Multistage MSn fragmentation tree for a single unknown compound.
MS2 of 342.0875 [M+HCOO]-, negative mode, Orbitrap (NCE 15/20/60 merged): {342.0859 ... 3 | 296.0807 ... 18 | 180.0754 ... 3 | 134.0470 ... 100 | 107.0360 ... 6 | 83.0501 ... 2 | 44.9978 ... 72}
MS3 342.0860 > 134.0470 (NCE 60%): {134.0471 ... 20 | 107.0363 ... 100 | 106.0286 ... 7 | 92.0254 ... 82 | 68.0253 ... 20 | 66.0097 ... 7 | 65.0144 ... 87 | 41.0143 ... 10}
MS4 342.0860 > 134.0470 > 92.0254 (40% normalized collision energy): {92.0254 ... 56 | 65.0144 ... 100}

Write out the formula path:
C12H16N5O5S- -(C7H12O5S)-> C5H4N5- -(CH2N2)-> C4H2N3-
So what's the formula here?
C11H15N5O3S
Assign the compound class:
Nucleosides, nucleotides, and analogues > 5-deoxyribonucleosides > 5-deoxy-5-thionucleosides
NP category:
Carbohydrates; Nucleosides
Enter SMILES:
c1nc2c(N)ncnc2n1C1OC(CSC)C(O)C1O
What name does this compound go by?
2-(6-aminopurin-9-yl)-5-(methylsulfanylmethyl)oxolane-3,4-diol
Taxa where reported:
Homo sapiens, Ephedra distachya and others
